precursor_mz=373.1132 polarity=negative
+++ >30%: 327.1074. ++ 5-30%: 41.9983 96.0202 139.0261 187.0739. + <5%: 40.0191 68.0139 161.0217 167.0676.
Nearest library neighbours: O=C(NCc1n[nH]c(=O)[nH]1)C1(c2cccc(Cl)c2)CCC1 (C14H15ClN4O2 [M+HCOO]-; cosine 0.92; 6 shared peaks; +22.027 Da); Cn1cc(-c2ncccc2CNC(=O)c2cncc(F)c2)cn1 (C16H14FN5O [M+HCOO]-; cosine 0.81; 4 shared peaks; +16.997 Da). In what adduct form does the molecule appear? [M+HCOO]-. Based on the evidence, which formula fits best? C14H15F3N4O2. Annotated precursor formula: C15H16F3N4O4-. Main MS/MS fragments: 327.1074 C14H14F3N4O2-, 187.0739 C10H10F3-, 139.0261 C4H3N4O2-, 96.0202 C3H2N3O-, 41.9983 CNO-. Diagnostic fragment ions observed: 41.9983 = cyanate. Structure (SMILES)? CC(C)(C(=O)NCc1n[nH]c(=O)[nH]1)c1cccc(C(F)(F)F)c1. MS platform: Orbitrap ID-X, MSn scans merged into one pseudo-MS2. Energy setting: NCE 15/20/40/60 merged.
